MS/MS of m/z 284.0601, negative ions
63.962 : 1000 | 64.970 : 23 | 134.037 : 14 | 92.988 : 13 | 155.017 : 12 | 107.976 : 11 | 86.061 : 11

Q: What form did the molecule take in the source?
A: [M-H]-
Q: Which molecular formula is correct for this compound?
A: C12H15NO5S
Q: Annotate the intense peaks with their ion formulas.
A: 63.962 O2S-
Q: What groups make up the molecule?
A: carboxylic acid; alcohol; sulfonamide; benzene ring; pyrrolidine
Q: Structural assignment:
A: O=C(O)c1cccc(CS(=O)(=O)N2CCC(O)C2)c1
Q: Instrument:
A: Orbitrap ID-X
Q: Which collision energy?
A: 60% (normalized)
